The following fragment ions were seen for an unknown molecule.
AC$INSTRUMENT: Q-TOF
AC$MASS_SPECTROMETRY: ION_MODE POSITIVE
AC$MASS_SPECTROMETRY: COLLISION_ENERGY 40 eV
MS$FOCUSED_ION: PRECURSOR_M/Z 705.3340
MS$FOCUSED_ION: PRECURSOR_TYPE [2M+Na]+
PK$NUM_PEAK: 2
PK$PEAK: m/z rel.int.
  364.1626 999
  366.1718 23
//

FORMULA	C19H23N3O3
NAME	1-[1-(2-methoxyethyl)-6-oxo-1,6-dihydropyridin-3-yl]-3-(2-methyl-2,3-dihydro-1H-inden-2-yl)urea
SMILES	COCCn1cc(NC(=O)NC2(C)Cc3ccccc3C2)ccc1=O
